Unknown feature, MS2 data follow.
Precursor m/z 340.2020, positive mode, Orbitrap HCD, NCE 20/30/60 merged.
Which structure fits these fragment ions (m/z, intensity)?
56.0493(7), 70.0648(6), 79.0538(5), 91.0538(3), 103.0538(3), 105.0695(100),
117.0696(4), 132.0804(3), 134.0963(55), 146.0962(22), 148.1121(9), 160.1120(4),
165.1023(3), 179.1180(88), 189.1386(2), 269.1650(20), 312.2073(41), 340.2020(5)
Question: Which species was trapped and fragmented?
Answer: [M+H]+
Question: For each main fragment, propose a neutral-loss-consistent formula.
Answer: 312.2073 C19H26N3O+; 179.1180 C10H15N2O+; 146.0962 C10H12N+; 134.0963 C9H12N+; 105.0695 C8H9+
Question: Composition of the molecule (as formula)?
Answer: C20H25N3O2
Question: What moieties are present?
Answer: lactam; tertiary amine; benzene ring
Question: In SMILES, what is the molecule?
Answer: c1ccccc1CC1C(=O)NCCCN1Cc1noc2c1CCCC2
